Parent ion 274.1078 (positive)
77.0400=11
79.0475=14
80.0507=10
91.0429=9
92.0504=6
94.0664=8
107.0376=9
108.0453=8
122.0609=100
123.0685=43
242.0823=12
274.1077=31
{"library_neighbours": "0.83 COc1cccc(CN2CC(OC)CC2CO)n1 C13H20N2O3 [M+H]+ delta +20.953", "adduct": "[M+H]+", "neutral_mass": "273.1001", "formula": "C15H15NO4", "fragments": "242.0823 C14H12NO3+; 123.0685 C7H9NO+; 122.0609 C7H8NO+; 108.0453 C6H6NO+; 107.0376 C6H5NO+; 91.0429 C6H5N+; 80.0507 C5H6N+; 77.0400 C6H5+", "neutral_losses": "CH4O (methanol) to 242.0823", "diagnostic_ions": "77.0400 = phenyl", "smiles": "COC(=O)c1ccc(OCc2cccc(OC)n2)cc1", "instrument": "Bruker timsTOF Pro 2", "collision_energy": "stepped 20/40/60 eV", "ccs": "167.6"}
